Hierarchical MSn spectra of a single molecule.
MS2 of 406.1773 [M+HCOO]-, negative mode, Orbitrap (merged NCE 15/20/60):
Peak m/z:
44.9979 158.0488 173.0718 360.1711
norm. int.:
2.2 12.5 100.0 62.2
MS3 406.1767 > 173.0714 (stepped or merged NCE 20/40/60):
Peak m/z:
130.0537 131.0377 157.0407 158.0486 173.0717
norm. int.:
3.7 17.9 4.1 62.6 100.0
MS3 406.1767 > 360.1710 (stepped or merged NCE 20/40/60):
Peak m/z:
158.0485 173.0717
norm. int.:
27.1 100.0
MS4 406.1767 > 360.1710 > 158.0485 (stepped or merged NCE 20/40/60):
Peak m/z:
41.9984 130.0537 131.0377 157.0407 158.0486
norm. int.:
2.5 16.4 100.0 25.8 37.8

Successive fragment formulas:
C23H24N3O4- -(C13H15NO3)-> C10H9N2O-
C23H24N3O4- -(CH2O2)-> C22H22N3O2- -(C13H16NO)-> C9H6N2O-
1. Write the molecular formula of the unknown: C22H23N3O2
2. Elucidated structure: Cn1c(=O)ccc2ccc(NC(=O)NC3(C)CCCc4ccccc43)cc21
